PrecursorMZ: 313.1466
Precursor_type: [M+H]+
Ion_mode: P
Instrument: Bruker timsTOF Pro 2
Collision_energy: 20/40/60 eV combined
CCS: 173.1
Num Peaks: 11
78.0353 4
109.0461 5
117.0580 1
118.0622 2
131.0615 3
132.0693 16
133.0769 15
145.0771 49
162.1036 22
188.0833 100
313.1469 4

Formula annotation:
C17H17FN4O
What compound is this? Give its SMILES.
O=C(NCCc1cn2ccccc2n1)NCc1ccc(F)cc1
